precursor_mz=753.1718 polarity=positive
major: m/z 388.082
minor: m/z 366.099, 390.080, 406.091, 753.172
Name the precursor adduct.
[2M+Na]+
State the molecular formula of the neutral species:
C15H18F3NO4S
Which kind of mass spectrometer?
Bruker timsTOF Pro 2
Which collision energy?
stepped 20/40/60 eV
CCS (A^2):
270.1
